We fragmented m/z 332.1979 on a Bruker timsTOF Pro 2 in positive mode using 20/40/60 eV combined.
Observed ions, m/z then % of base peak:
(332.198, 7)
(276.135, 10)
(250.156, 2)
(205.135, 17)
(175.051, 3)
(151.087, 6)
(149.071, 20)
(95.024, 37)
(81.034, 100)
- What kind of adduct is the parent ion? [M+H]+
- What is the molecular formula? C18H25N3O3
- Chemical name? 1-tert-butyl-N-[(furan-2-yl)methyl]-N-[(oxolan-2-yl)methyl]-1H-pyrazole-4-carboxamide
- 2D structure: CC(C)(C)n1cc(C(=O)N(Cc2ccco2)CC2CCCO2)cn1
